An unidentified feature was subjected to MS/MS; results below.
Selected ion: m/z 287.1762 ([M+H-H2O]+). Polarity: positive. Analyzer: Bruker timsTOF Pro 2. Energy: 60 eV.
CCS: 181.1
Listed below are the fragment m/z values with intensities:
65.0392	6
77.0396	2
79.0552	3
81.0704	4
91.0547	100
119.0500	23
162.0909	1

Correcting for [M+H-H2O]+, the parent compound comes out at 287.1762 + 17.0033 = 304.1795 Da.
Candidates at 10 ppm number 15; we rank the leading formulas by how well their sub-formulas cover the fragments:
C10H24N8OS +0.4 ppm, 100%
C17H24N2O3 +2.6 ppm, 100%
C11H25N6O2P +6.0 ppm, 100%
C10H21FN8O2 +7.7 ppm, 100%
C14H25FN2O4 -1.1 ppm, 99%
Equal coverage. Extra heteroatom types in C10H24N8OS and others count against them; C17H24N2O3 stands (+2.6 ppm, RDBE 7).
So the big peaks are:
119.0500 C8H7O+, loss of C9H16N2O
91.0547 C7H7+, loss of C10H16N2O2
81.0704 C6H9+, loss of C11H14N2O2
65.0392 C5H5+, loss of C12H18N2O2
Conclusion: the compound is Cc1cccc(C(=O)NCCNC(=O)CC2(O)CCCC2)c1, formula C17H24N2O3.
